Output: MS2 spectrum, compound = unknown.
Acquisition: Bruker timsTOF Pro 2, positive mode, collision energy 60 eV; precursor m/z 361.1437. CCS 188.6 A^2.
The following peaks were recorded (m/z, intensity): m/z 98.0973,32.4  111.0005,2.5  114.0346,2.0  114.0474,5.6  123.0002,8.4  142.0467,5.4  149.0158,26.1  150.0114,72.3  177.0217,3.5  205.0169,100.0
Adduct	[M+H]+
Formula	C18H21ClN4O2
Name	N-[(1-acetylpiperidin-4-yl)methyl]-5-(2-chlorophenyl)-1H-pyrazole-3-carboxamide
Smiles	c1cccc(-c2cc(C(=O)NCC3CCN(C(C)=O)CC3)n[nH]2)c1Cl
